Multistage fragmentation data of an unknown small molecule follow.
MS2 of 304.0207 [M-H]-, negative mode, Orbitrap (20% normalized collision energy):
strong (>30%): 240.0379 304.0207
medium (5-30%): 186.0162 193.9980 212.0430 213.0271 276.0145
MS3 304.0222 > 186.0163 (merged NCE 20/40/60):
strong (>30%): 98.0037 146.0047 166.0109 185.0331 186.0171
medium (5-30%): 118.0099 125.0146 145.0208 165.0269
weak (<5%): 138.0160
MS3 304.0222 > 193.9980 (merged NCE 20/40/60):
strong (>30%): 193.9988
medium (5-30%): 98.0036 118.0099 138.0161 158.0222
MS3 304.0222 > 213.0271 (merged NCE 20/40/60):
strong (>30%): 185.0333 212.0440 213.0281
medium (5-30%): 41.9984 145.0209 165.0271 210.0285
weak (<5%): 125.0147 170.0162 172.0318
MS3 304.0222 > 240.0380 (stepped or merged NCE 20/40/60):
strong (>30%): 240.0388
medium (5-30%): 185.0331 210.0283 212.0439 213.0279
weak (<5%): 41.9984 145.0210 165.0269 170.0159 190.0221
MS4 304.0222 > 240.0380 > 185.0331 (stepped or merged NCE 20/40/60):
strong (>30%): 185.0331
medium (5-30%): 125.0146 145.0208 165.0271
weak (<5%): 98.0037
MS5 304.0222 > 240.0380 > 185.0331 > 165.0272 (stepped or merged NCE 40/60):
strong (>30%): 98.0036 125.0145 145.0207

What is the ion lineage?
C10H6ClF3N5O- -(C2H3ClN4)-> C8H3F3NO-
C10H6ClF3N5O- -(C3H2N4O)-> C7H4ClF3N-
- Deduce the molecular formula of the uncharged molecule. C10H7ClF3N5O
- What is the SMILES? O=C(Cn1cnnn1)Nc1cc(C(F)(F)F)ccc1Cl
